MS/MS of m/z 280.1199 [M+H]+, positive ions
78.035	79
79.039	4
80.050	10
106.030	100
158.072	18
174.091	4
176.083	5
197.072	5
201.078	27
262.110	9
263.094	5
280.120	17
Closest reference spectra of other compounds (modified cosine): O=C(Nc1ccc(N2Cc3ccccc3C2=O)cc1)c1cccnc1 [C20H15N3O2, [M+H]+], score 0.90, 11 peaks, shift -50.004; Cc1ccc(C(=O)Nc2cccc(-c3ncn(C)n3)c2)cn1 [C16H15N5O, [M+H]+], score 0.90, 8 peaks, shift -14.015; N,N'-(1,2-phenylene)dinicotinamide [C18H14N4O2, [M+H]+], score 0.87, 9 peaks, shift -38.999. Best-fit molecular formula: C15H13N5O. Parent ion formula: C15H14N5O+. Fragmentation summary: 201.078 C10H9N4O+; 158.072 C9H8N3+; 106.030 C6H4NO+; 80.050 C5H6N+; 78.035 C5H4N+. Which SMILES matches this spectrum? Cn1cnc(-c2cccc(NC(=O)c3cccnc3)c2)n1. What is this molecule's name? N-[3-(1-methyl-1H-1,2,4-triazol-3-yl)phenyl]pyridine-3-carboxamide. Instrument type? Bruker timsTOF Pro 2. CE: 40 eV. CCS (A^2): 173.0.
